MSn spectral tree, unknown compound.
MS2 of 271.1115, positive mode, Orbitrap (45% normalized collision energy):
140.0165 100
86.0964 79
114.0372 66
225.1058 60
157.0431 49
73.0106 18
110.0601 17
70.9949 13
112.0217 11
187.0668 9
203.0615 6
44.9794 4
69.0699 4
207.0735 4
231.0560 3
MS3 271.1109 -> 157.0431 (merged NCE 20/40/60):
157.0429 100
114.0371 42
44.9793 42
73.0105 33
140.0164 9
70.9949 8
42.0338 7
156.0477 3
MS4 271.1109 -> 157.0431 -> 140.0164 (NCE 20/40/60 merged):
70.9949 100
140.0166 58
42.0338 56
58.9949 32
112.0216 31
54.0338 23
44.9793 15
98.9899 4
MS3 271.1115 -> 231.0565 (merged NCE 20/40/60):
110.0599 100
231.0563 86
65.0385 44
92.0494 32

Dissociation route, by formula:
C12H19N2O3S+ -(C6H10O2)-> C6H9N2OS+ -(H3N)-> C6H6NOS+
ADDUCT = [M+H]+
FORMULA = C12H18N2O3S
SMILES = Cc1nc(C)c(C(=O)NC(C)(C(=O)O)C(C)C)s1
NAME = 2-[(2,4-dimethyl-1,3-thiazol-5-yl)formamido]-2,3-dimethylbutanoic acid
